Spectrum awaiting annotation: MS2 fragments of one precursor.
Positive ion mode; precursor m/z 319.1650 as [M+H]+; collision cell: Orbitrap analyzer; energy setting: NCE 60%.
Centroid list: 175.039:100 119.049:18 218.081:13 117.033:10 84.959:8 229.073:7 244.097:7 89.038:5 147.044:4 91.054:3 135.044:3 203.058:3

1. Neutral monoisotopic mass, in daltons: 318.1580
2. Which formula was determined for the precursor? C17H23N2O4+
3. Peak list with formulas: 218.081 C12H12NO3+, 175.039 C10H7O3+, 119.049 C8H7O+
4. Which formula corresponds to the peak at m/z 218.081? C12H12NO3+
5. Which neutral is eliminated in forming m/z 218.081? C5H11NO
6. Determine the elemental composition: C17H22N2O4
7. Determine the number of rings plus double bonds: 8
8. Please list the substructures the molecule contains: amide, alcohol, methoxy, tertiary amine, benzene ring, piperazine, furan
9. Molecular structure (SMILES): COc1cccc2cc(C(=O)N3CCN(CC(C)O)CC3)oc12
